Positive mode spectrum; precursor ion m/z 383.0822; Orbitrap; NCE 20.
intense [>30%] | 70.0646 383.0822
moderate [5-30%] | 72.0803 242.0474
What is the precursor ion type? [M+H]+
Candidate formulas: C19H10N8S (0.0 ppm), C17H19ClN2O4S (-1.3 ppm), C24H15O3P (-2.5 ppm), C21H11ClN6 (+4.1 ppm); 94 CHNOPSFCl formulas within 5 ppm
Q: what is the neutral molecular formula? C17H19ClN2O4S
Peak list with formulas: 242.0474 C10H12NO4S+; 72.0803 C4H10N+; 70.0646 C4H8N+
Characteristic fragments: 70.0646 = pyrrolinium (proline/pyrrolidine immonium)
Equivalents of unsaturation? 9
Structure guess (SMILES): Cc1ccc(Cl)cc1NC(=O)c1cc(S(=O)(=O)N2CCCC2)c(C)o1
